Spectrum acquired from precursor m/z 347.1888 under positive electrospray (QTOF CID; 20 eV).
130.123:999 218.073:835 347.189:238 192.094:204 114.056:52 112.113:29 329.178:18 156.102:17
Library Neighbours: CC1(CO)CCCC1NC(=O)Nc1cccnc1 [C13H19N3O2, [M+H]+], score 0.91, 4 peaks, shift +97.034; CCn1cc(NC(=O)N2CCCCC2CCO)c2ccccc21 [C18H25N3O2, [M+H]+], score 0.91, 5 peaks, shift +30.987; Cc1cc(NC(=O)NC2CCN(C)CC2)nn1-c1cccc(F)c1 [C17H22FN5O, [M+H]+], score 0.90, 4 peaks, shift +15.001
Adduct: [M+H]+
Candidate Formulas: C12H29Cl2FN6 (+0.1 ppm), C18H23FN4O2 (+2.9 ppm), C13H29F2N2O4P (-5.1 ppm); 42 CHNOPSFCl formulas within 10 ppm
Formula: C18H23FN4O2
Fragments: 218.073 C11H9FN3O+; 192.094 C10H11FN3+; 130.123 C7H16NO+
Rdbe: 9
Smiles: CC(O)CC1CCCN1C(=O)Nc1cc(-c2ccc(F)cc2)n(C)n1
